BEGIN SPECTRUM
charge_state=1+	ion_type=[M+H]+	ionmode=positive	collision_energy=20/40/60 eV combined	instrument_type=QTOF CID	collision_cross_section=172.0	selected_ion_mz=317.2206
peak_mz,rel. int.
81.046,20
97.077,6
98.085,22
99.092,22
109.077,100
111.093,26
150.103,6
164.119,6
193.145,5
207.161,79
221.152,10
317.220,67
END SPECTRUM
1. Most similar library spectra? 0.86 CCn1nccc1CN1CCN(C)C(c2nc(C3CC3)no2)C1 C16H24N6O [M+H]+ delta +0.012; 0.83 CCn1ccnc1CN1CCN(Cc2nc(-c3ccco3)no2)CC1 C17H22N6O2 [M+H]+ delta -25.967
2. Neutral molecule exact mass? 316.2124
3. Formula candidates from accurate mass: C15H24N8 (+2.9 ppm), C12H28N8S (-7.7 ppm), C16H29FN2O3 (-9.2 ppm); 10 CHNOPSFCl formulas within 10 ppm
4. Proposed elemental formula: C15H24N8
5. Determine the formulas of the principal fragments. 207.161 C11H19N4+, 111.093 C6H11N2+, 109.077 C6H9N2+
6. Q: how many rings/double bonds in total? 8
7. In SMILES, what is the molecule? CCn1ccnc1CN1CCN(Cc2nnnn2C2CC2)CC1
